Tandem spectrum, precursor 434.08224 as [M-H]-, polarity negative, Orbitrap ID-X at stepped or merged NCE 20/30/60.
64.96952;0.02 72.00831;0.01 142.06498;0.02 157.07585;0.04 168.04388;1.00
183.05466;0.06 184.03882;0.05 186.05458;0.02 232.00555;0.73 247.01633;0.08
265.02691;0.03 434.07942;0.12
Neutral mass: 435.0889
Identify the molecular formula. C22H17N3O5S
Name: N-[(2-oxo-1,2-dihydrobenzo[cd]indol-6-yl)sulfonyl]tryptophan
Tentative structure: c1cc2c3c(ccc(S(=O)(=O)NC(Cc4c[nH]c5ccccc45)C(=O)O)c3c1)NC2=O
